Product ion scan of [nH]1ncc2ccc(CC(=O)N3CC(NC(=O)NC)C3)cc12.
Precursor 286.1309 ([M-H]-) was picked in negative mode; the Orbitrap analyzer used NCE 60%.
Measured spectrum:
- 41.9981 | 100 "CNO-"
- 90.0344 | 5
- 126.0670 | 3 "C5H8N3O-"
- 129.0341 | 15
- 129.0454 | 12 "C8H5N2-"
- 130.0531 | 53 "C8H6N2-"
- 131.0609 | 99 "C8H7N2-"
- 157.0401 | 19 "C9H5N2O-"
- 163.0506 | 16
- 186.0666 | 5 "C10H8N3O-"
- 255.0893 | 4
